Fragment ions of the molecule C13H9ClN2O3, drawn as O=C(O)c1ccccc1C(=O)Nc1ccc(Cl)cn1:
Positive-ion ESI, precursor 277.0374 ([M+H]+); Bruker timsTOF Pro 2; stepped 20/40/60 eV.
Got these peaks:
65.0390 3
76.0189 8 C5H2N+
93.0340 12 C6H5O+
102.0343 6 C7H4N+
111.9953 27 C5H3ClN+
121.0286 16 C7H5O2+
129.0219 45 C5H6ClN2+
130.0298 13 C8H4NO+
149.0237 100 C8H5O3+
259.0272 35 C13H8ClN2O2+
CCS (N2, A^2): 154.7
